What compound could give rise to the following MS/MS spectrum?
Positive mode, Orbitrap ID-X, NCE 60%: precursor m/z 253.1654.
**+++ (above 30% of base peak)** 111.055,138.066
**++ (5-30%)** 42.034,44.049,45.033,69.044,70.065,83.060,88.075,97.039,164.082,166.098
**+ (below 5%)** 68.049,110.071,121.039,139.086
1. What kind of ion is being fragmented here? [M+H]+
2. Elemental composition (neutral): C12H20N4O2
3. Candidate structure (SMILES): CCn1ccnc(N2CCN(CCO)CC2)c1=O
